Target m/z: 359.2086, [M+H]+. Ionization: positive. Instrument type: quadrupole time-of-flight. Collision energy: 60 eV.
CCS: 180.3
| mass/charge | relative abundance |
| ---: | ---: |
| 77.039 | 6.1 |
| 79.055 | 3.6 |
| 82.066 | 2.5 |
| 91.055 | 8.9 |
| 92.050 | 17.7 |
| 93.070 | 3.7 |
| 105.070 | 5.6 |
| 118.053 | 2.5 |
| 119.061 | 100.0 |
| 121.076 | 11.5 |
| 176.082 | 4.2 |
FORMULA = C19H26N4O3
RDBE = 9
SMILES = NC(=O)C1CCOC1CC1CCN(C(=O)c2ccnc(C3CC3)n2)CC1
NAME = (2R,3R)-2-{[1-(2-cyclopropylpyrimidine-4-carbonyl)piperidin-4-yl]methyl}oxolane-3-carboxamide
